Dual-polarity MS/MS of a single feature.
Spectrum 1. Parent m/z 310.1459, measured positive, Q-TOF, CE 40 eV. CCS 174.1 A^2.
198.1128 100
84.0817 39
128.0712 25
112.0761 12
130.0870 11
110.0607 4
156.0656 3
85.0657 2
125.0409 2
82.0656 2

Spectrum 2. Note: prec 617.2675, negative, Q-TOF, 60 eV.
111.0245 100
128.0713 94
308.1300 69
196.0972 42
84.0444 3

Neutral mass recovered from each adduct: 309.1386 from 310.1459 as [M+H]+, 309.1374 from 617.2675 as [2M-H]-.
{"formula": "C16H20FNO4", "fragments": "from the [2M-H]- precursor, 308.1300 C16H19FNO4-; 196.0972 C10H14NO3-; 128.0713 C6H10NO2-; 84.0444 C4H6NO-", "smiles": "O(CCCC(=O)N1CCC(C)(C(=O)O)C1)c1ccc(F)cc1"}
